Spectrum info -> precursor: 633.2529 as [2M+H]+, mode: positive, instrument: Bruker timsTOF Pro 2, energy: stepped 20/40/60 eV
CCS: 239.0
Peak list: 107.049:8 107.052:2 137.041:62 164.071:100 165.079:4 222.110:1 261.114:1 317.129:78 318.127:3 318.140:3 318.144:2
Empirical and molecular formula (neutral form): C17H17FN2O3. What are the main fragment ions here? 317.129 C17H18FN2O3+, 107.049 C7H7O+. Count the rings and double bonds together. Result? 10. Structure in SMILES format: Cc1cc(C(=O)NCc2cccc(OCC(N)=O)c2)ccc1F.
